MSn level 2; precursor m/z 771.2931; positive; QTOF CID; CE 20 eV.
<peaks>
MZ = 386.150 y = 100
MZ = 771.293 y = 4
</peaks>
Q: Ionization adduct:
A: [2M+H]+
Q: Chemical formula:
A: C23H19N3O3
Q: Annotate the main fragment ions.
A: 386.150 C23H20N3O3+
